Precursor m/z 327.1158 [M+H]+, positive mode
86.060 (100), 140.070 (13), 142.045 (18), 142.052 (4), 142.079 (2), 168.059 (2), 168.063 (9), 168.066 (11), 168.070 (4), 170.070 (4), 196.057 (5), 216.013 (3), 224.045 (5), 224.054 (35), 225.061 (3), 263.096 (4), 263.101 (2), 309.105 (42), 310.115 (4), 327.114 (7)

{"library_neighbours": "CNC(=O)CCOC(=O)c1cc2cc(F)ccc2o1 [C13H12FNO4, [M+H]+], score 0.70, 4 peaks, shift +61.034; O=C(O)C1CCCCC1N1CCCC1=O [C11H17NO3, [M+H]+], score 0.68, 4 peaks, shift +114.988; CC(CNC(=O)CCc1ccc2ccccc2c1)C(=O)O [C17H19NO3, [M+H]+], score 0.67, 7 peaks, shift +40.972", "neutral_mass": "326.1078", "formula": "C15H16F2N2O4", "fragments": "309.105 C15H15F2N2O3+; 224.054 C11H8F2NO2+; 142.045 C7H6F2N+; 140.070 C7H10NO2+; 86.060 C4H8NO+", "smiles": "O=C(O)CCCNC(=O)C1CC(=O)N(c2cc(F)cc(F)c2)C1", "instrument": "Bruker timsTOF Pro 2", "collision_energy": "20 eV", "ccs": "172.3"}
